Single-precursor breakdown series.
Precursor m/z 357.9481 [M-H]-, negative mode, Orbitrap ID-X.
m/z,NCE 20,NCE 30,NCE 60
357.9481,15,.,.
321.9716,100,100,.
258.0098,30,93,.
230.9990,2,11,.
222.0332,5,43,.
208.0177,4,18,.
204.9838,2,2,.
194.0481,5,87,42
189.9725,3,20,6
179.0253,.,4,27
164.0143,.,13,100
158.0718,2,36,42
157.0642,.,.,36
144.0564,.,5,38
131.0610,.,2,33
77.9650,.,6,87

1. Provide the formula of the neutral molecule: C9H11Cl2N3O4S2
2. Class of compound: Benzothiadiazines
3. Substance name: methyclothiazide
4. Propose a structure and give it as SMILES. CN1C(CCl)Nc2cc(Cl)c(S(N)(=O)=O)cc2S1(=O)=O
